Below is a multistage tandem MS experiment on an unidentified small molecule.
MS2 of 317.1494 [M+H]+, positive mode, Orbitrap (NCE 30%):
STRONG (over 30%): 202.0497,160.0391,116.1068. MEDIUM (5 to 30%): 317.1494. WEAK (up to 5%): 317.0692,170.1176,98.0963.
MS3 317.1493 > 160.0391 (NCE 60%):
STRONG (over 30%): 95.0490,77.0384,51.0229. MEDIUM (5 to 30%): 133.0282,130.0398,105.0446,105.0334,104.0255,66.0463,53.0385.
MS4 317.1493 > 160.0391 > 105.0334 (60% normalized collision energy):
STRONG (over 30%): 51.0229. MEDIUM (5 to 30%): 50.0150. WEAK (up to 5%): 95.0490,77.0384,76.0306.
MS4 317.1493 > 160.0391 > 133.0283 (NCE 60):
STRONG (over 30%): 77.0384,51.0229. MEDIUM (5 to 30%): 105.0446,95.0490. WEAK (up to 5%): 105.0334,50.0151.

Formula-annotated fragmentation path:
C17H21N2O4+ -(C8H15NO2)-> C9H6NO2+ -(C2HNO)-> C7H5O+
C17H21N2O4+ -(C8H15NO2)-> C9H6NO2+ -(CHN)-> C8H5O2+
{"formula": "C17H20N2O4", "smiles": "CC1CN(C(=O)CCN2C(=O)c3ccccc3C2=O)CC(C)O1"}
